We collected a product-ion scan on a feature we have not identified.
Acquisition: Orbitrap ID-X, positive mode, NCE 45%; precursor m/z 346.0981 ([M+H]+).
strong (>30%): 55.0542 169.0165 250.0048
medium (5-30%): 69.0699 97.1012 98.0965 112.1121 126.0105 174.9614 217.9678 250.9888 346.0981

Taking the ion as [M+H]+, the neutral mass is 346.0981 - 1.0073 = 345.0908 Da.
A 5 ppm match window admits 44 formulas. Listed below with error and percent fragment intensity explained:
C13H20N3O4PS -1.1 ppm, 97%
C14H20ClN3O3S -1.6 ppm, 97%
C9H17F2N5O5S -3.0 ppm, 96%
C14H18Cl2FN5 -4.4 ppm, 96%
Fragment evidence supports C14H20ClN3O3S and C13H20N3O4PS equally; accepted formula C14H20ClN3O3S at -1.6 ppm with RDBE 6.
Interpreting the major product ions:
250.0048 C7H9ClN3O3S+, loss of C7H12
169.0165 C7H6ClN2O+, loss of C7H15NO2S
112.1121 C7H14N+, loss of C7H7ClN2O3S
98.0965 C6H12N+, loss of C8H9ClN2O3S
97.1012 C7H13+, loss of C7H8ClN3O3S
69.0699 C5H9+, loss of C9H12ClN3O3S
55.0542 C4H7+, loss of C10H14ClN3O3S
Which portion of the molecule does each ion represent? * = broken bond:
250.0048 *N(*)NC(=O)c1ccc(Cl)c(S(N)(=O)=O)c1
112.1121 *N1C(C)CCCC1C
97.1012 *C(C)CCCC(*)C
Assigned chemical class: Benzenoids > Benzene and substituted derivatives > Benzenesulfonamides
Compound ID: clopamide; molecular formula C14H20ClN3O3S; SMILES CC1CCCC(C)N1NC(=O)c1ccc(Cl)c(S(N)(=O)=O)c1
The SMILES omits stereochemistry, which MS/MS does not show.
